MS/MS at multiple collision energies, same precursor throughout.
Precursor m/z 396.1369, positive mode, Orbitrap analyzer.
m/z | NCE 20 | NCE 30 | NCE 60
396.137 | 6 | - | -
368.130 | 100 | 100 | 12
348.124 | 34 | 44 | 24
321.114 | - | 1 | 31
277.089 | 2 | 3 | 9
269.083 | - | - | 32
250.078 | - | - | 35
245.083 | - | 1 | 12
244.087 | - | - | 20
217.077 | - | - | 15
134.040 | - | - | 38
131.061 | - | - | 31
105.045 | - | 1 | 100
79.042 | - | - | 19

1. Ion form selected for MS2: [M+H]+
2. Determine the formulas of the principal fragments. 250.078 C15H9FN3+, 217.077 C15H9N2+
3. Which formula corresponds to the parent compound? C22H14FN7
4. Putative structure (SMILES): Fc1ccccc1-c1nc(-c2cccnc2)ncc1-c1nnnn1-c1ccccc1
